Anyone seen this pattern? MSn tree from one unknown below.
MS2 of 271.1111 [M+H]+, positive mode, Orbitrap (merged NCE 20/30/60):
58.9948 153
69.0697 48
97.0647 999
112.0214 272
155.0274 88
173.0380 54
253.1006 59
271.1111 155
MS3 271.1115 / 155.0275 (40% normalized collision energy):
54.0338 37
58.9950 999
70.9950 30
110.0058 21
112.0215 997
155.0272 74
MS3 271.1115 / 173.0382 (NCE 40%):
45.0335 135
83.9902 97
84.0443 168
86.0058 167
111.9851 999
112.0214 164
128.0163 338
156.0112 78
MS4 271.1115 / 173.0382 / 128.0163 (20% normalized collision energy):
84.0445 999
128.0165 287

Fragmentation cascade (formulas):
C12H19N2O3S+, minus C6H12O2 gives C6H7N2OS+
C12H19N2O3S+, minus C6H10O gives C6H9N2O2S+, minus CH3NO gives C5H6NOS+
What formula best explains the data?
C12H18N2O3S
Write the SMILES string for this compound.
CC(O)c1ncc(C(=O)NC2(C)CCOCC2)s1
